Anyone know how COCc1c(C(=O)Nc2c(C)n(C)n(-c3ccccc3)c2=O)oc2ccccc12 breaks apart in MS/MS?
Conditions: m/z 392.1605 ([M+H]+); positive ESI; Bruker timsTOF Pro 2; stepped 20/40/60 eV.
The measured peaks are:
      m/z    I(rel)
  103.055         3
  131.050         8
  159.045        13
  161.061         3
  175.040         3
  186.058         5
  189.056         8
  210.057         3
  212.072         3
  239.083         5
  241.099         7
  267.078        12
  332.141         2
  360.136       100
  374.151         5
  392.162        18
Ion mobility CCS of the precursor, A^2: 194.6
